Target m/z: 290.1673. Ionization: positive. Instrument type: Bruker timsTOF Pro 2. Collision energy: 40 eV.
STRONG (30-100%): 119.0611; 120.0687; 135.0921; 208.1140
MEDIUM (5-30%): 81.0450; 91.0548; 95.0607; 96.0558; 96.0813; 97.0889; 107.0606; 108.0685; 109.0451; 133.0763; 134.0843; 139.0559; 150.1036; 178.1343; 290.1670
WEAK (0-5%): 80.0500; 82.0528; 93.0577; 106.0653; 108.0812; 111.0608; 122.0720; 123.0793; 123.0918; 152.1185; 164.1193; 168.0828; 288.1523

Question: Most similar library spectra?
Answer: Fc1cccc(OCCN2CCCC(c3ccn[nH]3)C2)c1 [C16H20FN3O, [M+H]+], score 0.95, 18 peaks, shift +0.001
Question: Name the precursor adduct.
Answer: [M+H]+
Question: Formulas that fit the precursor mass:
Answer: C8H22ClF2N7 (+2.4 ppm), C15H25ClFNO (-2.9 ppm), C16H20FN3O (+3.4 ppm), C9H17F2N9 (+8.7 ppm); 13 CHNOPSFCl formulas within 10 ppm
Question: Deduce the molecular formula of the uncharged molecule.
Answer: C16H20FN3O
Question: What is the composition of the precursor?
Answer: C16H21FN3O+
Question: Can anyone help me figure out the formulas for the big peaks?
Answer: 208.1140 C12H15FNO+; 178.1343 C10H16N3+; 135.0921 C8H11N2+; 134.0843 C8H10N2+; 120.0687 C7H8N2+; 108.0685 C6H8N2+; 96.0813 C6H10N+; 81.0450 C4H5N2+
Question: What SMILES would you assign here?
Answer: c1cc(OCCN2CCCC(c3ccn[nH]3)C2)ccc1F
